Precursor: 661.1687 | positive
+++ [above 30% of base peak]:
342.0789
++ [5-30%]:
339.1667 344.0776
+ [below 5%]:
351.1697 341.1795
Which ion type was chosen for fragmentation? [2M+Na]+. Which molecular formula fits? C13H18FNO5S. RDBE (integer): 5. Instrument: Bruker timsTOF Pro 2. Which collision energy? 20 eV. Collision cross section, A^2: 248.2.
